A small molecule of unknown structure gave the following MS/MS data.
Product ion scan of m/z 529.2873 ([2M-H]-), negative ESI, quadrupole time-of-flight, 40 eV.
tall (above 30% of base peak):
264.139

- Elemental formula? C15H20FNO2
- SMILES: CC1CC(c2ccc(F)cc2)CN1CCCC(=O)O
